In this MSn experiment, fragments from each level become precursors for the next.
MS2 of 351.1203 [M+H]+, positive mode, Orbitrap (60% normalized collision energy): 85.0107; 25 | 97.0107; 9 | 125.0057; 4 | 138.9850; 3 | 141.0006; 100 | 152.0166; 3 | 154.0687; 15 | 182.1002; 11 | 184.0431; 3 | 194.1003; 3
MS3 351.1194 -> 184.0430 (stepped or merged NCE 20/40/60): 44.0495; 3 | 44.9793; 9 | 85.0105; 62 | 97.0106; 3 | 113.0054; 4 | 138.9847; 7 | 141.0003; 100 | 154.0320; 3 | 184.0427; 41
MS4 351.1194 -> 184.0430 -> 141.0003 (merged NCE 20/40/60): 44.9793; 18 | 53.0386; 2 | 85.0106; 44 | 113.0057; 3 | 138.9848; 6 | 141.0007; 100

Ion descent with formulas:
C17H23N2O2S2+ -(C9H13NS)-> C8H10NO2S+ -(C2H5N)-> C6H5O2S+
FORMULA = C17H22N2O2S2
SMILES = s1cc(C(C)C)nc1C1CCCN(Cc2ccsc2C(=O)O)C1
